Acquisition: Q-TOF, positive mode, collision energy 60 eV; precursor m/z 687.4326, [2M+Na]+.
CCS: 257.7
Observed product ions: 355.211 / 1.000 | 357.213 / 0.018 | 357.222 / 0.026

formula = C18H28N4O2
fragments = 355.211 C18H28N4NaO2+
